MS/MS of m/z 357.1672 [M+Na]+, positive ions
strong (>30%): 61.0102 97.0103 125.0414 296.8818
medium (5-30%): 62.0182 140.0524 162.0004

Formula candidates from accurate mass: C19H26O5 (-0.1 ppm), C9H24F2N6O5 (+1.1 ppm), C12H23F5N4O (-3.7 ppm); 17 CHNOPSFCl formulas within 5 ppm. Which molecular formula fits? C19H26O5. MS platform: Orbitrap ID-X. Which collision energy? stepped or merged NCE 20/30/60.
